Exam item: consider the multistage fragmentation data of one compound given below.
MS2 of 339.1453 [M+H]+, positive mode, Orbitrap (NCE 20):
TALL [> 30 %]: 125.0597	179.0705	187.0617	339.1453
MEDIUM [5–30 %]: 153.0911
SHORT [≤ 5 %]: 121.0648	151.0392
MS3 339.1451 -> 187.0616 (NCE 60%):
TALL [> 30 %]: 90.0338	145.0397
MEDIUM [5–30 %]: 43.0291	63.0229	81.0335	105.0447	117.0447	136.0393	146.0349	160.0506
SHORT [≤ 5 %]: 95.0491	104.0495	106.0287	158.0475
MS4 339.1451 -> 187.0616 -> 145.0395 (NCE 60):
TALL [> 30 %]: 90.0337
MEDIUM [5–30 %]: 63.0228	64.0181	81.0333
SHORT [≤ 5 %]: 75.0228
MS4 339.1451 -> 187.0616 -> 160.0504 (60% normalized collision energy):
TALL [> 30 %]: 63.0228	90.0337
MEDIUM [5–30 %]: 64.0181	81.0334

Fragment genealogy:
C18H19N4O3+ -(C9H12O2)-> C9H7N4O+ -(CH2N2)-> C8H5N2O+
C18H19N4O3+ -(C9H12O2)-> C9H7N4O+ -(CHN)-> C8H6N3O+
Formula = C18H18N4O3
Smiles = CCOc1ccc(C(=O)Nc2cccc(-c3ncn[nH]3)c2)cc1OC
